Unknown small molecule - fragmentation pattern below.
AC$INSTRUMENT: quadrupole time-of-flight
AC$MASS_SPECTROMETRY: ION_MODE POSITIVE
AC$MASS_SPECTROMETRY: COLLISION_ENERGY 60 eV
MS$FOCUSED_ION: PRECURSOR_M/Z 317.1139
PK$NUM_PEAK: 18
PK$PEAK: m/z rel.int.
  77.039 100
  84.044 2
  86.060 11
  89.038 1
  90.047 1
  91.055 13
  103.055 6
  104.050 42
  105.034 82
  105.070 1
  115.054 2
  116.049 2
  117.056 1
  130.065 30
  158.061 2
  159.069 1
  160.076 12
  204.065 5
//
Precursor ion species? [M+H]+
Fragmentation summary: 160.076 C10H10NO+, 130.065 C9H8N+, 86.060 C4H8NO+, 77.039 C6H5+
Give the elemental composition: C16H16N2O5
Canonical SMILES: Cc1nc(-c2ccccc2)oc1C(=O)N1CCOCC1C(=O)O
Compound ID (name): 4-(4-methyl-2-phenyl-1,3-oxazole-5-carbonyl)morpholine-3-carboxylic acid
